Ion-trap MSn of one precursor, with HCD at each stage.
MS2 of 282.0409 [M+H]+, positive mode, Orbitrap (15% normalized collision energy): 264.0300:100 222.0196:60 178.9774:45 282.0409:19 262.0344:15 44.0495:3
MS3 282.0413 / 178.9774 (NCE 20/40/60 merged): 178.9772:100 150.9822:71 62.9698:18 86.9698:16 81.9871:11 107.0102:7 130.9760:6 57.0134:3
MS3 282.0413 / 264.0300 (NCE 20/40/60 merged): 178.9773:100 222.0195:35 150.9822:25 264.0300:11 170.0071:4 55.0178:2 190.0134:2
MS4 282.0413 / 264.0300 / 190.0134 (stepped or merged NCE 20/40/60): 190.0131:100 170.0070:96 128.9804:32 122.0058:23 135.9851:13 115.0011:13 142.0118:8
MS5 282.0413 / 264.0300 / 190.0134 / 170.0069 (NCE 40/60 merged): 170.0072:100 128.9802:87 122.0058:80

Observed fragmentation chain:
C10H11F3NO3S+, minus C4H9NO2 gives C6H2F3OS+
C10H11F3NO3S+, minus H2O gives C10H9F3NO2S+, minus C3H3FO gives C7H6F2NOS+, minus FH gives C7H5FNOS+
formula	C10H10F3NO3S
smiles	CN(CCC(=O)O)C(=O)c1ccsc1C(F)(F)F
